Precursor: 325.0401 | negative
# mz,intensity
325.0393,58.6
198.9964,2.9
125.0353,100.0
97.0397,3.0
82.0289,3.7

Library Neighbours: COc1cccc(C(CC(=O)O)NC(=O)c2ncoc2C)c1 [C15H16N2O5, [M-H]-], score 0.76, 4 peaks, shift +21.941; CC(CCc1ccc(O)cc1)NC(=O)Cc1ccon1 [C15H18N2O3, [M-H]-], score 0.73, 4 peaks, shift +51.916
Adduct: [M-H]-
Neutral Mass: 326.0470
Candidate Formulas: C14H12ClFN2O4 (+1.3 ppm), C10H13F2N2O6P (-1.7 ppm), C11H19Cl2F3OS (-3.7 ppm); 100 CHNOPSFCl formulas within 10 ppm
Formula: C14H12ClFN2O4
Fragments: 125.0353 C5H5N2O2-; 82.0289 C4H4NO-
Rdbe: 9
Smiles: Cc1ocnc1C(=O)NC(CC(=O)O)c1ccc(Cl)c(F)c1
Instrument: Bruker timsTOF Pro 2
Collision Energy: stepped 20/40/60 eV
Ccs: 174.5
